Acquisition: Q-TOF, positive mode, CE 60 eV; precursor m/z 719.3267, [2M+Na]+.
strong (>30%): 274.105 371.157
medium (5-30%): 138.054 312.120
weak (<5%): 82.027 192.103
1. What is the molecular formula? C18H24N2O5
2. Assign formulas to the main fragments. 371.157 C18H24N2NaO5+; 274.105 C13H17NNaO4+; 138.054 C5H9NNaO2+; 82.027 C2H5NNaO+
3. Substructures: carboxylic acid; amide; benzene ring; pyrrolidine
4. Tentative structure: CCOc1ccccc1C(CC(=O)N1CCCC1C(=O)O)NC(C)=O
5. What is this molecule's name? 1-[3-acetamido-3-(2-ethoxyphenyl)propanoyl]pyrrolidine-2-carboxylic acid
